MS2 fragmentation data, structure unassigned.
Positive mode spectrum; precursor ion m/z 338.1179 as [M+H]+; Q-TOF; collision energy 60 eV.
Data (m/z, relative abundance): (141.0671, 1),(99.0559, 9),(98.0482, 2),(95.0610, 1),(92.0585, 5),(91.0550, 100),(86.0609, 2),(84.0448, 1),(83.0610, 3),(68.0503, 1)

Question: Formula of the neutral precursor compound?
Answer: C15H19N3O4S
Question: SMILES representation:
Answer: Cc1cccc(S(=O)(=O)N2CC(O)C(Oc3cnn(C)c3)C2)c1
